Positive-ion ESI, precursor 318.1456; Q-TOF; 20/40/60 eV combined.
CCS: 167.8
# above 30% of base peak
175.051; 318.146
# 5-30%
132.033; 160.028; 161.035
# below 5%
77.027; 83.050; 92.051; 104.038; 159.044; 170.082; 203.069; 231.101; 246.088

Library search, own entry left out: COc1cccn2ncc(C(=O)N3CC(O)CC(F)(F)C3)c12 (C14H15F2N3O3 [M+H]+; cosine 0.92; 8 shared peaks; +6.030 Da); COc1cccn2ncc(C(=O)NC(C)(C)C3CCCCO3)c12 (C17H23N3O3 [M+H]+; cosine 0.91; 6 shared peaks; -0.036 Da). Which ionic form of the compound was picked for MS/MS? [M+H]+. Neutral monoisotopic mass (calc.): 317.1376. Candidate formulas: C16H19N3O4 (+2.4 ppm), C11H25F2N3OS2 (-7.5 ppm), C16H20ClN5 (-7.6 ppm), C10H24ClN3O6 (+9.3 ppm); 41 CHNOPSFCl formulas within 10 ppm. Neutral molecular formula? C16H19N3O4. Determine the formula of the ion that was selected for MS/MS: C16H20N3O4+. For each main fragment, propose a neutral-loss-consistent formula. 175.051 C9H7N2O2+, 161.035 C8H5N2O2+, 160.028 C8H4N2O2+. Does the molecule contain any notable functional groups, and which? amide; methoxy; pyridine; morpholine; pyrazole. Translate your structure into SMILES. O=C(c1cnn2cccc(OC)c12)N1CCOCC12CCOC2.
